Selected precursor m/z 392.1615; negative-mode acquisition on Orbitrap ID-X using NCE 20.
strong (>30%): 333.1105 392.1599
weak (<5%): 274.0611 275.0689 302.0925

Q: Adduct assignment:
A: [M-H]-
Q: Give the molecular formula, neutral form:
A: C22H23N3O4
Q: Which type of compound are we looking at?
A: Diazanaphthalenes / Benzodiazines
Q: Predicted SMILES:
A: O(CCOC)c1cc2c(Nc3cccc(C#C)c3)ncnc2cc1OCCOC
Q: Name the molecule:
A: Erlotinib
